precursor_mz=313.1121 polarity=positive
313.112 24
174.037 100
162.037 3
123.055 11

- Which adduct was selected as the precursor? [M+H]+
- Formulas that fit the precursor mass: C8H18ClFN8S (+0.2 ppm), C16H22ClO2P (+0.7 ppm), C16H16N4OS (+1.1 ppm); 23 CHNOPSFCl formulas within 5 ppm
- Assigned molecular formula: C16H16N4OS
- Ion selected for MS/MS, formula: C16H17N4OS+
- Connectivity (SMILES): Cc1cc(C(=O)NCc2cccnc2-c2ccsc2)n(C)n1
- Instrument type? Orbitrap ID-X
- Collision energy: NCE 30%
